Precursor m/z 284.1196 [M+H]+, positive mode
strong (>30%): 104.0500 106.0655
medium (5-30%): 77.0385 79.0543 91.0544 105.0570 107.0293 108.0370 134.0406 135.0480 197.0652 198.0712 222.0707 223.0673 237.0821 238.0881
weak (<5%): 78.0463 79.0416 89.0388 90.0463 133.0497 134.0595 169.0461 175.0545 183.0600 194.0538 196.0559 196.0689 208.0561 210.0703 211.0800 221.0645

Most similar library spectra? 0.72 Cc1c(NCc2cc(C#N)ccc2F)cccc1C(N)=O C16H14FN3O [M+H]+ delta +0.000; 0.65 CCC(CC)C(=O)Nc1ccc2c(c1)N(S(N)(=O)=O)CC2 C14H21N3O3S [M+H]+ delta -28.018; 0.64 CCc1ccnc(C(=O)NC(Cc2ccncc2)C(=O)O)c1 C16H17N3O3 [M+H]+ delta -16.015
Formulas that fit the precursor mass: C16H14FN3O (+0.8 ppm), C8H21N5O2S2 (-4.7 ppm), C11H17N5O2S (+7.2 ppm); 22 CHNOPSFCl formulas within 10 ppm
State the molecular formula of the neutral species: C16H14FN3O
Which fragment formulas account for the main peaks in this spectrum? 223.0673 C14H8FN2+; 106.0655 C7H8N+; 104.0500 C7H6N+
What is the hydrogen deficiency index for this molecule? 11
Annotated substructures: amide, aniline nitrogen, nitrile, benzene ring, aryl fluoride
Translate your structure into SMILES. NC(=O)c1cccc(NCc2cc(F)ccc2C#N)c1C
Instrument: Bruker timsTOF Pro 2
Energy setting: 60 eV
CCS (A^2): 158.6
